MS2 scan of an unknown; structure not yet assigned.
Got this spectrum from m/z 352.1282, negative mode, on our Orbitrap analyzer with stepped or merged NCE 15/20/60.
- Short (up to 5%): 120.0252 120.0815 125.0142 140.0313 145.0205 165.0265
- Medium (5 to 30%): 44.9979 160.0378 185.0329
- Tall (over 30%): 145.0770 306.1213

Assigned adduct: [M+HCOO]-. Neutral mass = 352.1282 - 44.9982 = 307.1300 Da.
Neutral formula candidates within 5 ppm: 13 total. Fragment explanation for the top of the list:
C11H22FN5S2 -0.2 ppm, 71%
C16H16F3N3 +1.2 ppm, 100%
C14H13N9 +2.0 ppm, 97%
Alternative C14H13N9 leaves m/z 165.0265 unexplained; C16H16F3N3 annotates it as C8H3F2N2-.
Preferred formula C16H16F3N3 -- +1.2 ppm, RDBE 9, strongest fragment support.
Which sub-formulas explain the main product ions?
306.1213 C16H15F3N3-, loss of formic acid from the adduct (CH2O2)
185.0329 C8H4F3N2-, loss of C9H13NO2
145.0770 C9H9N2-, loss of C8H8F3NO2
Give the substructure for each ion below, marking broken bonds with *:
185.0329 *C(N)=Nc1ccccc1C(F)(F)F
145.0770 *N=C(*)Nc1cc(C)cc(C)c1
Compound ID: 1A-116; molecular formula C16H16F3N3; SMILES Cc1cc(C)cc(NC(N)=Nc2ccccc2C(F)(F)F)c1
Exact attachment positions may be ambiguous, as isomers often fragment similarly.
